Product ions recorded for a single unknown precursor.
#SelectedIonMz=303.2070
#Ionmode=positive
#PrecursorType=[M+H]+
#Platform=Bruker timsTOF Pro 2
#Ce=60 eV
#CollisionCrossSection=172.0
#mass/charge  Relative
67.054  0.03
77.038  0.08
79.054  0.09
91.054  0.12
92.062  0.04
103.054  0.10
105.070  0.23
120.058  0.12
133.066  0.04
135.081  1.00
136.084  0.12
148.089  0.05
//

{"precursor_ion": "C18H27N2O2+", "fragments": "135.081 C9H11O+, 120.058 C8H8O+, 105.070 C8H9+, 103.054 C8H7+, 91.054 C7H7+", "formula": "C18H26N2O2", "rdbe": "7", "groups": "amide; methoxy; primary amine; benzene ring; pyrrolidine", "smiles": "COc1cc(C2(C(=O)N3CCC(N)C3)CCCC2)ccc1C"}
